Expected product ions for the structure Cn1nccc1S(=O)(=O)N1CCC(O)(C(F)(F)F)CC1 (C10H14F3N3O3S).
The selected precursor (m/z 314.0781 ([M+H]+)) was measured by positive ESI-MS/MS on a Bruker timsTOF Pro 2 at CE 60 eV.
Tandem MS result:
# Peak m/z;Abundance;Annotation
77.0206;13;C3H3F2+
80.0490;9;C5H6N+
81.0450;100;C4H5N2+
82.0527;27;C4H6N2+
83.0292;20;
83.0606;39;C4H7N2+
97.0405;9;
103.0359;21;C5H5F2+
112.0567;10;
132.0628;14;C6H8F2N+
150.0533;32;C6H7F3N+
168.0641;13;C6H9F3NO+
CCS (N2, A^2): 164.6
